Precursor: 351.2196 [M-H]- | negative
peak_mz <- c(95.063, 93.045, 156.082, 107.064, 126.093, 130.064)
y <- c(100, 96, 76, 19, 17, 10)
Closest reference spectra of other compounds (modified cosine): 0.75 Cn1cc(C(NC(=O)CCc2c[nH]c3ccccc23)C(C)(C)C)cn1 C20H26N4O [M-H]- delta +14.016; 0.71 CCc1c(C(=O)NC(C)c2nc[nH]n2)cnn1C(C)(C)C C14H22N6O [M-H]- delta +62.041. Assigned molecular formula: C21H28N4O. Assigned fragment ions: 156.082 C11H10N-, 95.063 C5H7N2-, 93.045 C5H5N2-. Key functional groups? amide; benzene ring; indole; pyrazole. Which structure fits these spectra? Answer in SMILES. Cc1cccc2c(CCC(=O)NCC(c3ccnn3C)C(C)C)c[nH]c12. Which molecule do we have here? 3-(7-methyl-1H-indol-3-yl)-N-[3-methyl-2-(1-methyl-1H-pyrazol-5-yl)butyl]propanamide. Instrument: Bruker timsTOF Pro 2. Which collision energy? 60 eV. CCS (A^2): 181.1.
